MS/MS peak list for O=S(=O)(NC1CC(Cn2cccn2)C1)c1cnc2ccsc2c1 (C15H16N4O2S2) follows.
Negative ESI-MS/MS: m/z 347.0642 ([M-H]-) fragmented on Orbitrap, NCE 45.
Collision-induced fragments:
mz:63.962 i:78 id:O2S-, mz:64.970 i:67 id:HO2S-, mz:67.030 i:112 id:C3H3N2-, mz:134.006 i:218 id:C7H4NS-, mz:148.022 i:999, mz:174.997 i:38, mz:175.033 i:57, mz:180.966 i:25, mz:197.968 i:107 id:C7H4NO2S2-, mz:238.995 i:222 id:C9H7N2O2S2-
